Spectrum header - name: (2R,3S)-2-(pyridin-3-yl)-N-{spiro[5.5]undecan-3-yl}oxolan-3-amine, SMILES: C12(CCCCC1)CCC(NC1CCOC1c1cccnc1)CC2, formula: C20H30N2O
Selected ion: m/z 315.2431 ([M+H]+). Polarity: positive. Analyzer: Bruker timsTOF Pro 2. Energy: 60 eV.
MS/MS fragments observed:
# dominant (30-100%)
110.060 [C6H8NO+], 92.050 [C6H6N+]
# intermediate (5-30%)
95.086 [C7H11+], 93.057 [C6H7N+], 80.050 [C5H6N+], 81.070 [C6H9+], 118.065 [C8H8N+], 67.054 [C5H7+], 109.101 [C8H13+], 117.057 [C8H7N+], 120.081 [C8H10N+], 79.054 [C6H7+], 108.044 [C6H6NO+]
# minor (0-5%)
91.054 [C7H7+], 77.038 [C6H5+], 93.069 [C7H9+], 65.039 [C5H5+]
CCS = 187.5
